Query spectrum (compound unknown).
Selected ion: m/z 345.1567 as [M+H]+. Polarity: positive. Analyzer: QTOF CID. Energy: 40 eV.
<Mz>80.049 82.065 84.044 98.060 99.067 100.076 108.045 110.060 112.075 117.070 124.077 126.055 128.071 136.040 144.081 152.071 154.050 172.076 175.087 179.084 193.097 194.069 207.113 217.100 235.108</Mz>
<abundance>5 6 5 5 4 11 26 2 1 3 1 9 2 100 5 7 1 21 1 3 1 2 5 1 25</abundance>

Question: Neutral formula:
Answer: C17H20N4O4
Question: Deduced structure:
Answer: C1(c2noc(C3C(C)OCCN3C(=O)c3cc(C4CC4)no3)n2)CC1
Question: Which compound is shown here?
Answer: (2R,3S)-3-(3-cyclopropyl-1,2,4-oxadiazol-5-yl)-4-(3-cyclopropyl-1,2-oxazole-5-carbonyl)-2-methylmorpholine
